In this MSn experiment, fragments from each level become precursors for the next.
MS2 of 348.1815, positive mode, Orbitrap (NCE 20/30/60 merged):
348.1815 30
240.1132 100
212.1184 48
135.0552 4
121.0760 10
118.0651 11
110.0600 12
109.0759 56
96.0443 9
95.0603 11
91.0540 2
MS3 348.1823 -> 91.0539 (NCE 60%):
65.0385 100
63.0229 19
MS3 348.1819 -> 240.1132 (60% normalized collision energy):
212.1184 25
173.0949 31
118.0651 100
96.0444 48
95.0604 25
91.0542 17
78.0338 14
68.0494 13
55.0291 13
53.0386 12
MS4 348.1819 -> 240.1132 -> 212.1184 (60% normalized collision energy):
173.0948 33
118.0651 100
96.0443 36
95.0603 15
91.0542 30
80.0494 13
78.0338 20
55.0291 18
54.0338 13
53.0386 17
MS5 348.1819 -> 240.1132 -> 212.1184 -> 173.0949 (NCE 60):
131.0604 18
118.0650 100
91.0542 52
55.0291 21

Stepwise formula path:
C20H22N5O+ -(C13H15N5O)-> C7H7+
C20H22N5O+ -(C6H8N2)-> C14H14N3O+ -(CO)-> C13H14N3+ -(C3H3)-> C10H11N3+
State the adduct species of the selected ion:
[M+H]+
Elemental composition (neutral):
C20H21N5O
Best-matching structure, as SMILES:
Cc1cccc(-c2nnc3n2CC(C(=O)Nc2cc(C)ccn2)CC3)c1
